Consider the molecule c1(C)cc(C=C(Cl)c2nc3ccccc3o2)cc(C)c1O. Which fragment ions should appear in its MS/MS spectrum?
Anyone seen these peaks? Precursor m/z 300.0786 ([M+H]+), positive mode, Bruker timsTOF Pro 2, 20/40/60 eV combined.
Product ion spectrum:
(145.066, 6) C10H9O+, (220.077, 11) C15H10NO+, (221.084, 8) C15H11NO+, (249.080, 9) C16H11NO2+, (250.086, 5) C16H12NO2+, (264.103, 21) C17H14NO2+, (300.080, 100) C17H15ClNO2+
